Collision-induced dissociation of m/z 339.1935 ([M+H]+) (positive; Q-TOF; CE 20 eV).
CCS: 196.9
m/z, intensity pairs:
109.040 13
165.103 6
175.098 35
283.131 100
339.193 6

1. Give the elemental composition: C18H22N6O
2. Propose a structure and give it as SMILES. Cc1cc(C(=O)Nc2cccc(-c3ncn(C)n3)c2)nn1C(C)(C)C
